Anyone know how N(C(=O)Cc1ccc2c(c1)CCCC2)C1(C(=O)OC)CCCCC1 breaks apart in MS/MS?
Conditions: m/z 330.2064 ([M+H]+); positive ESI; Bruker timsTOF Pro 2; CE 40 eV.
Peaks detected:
158.1178/0.062
145.1017/0.780
141.0914/0.094
130.0775/0.026
117.0702/0.057
109.0650/0.024
98.0968/1.000
81.0699/0.098
CCS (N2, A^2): 176.9
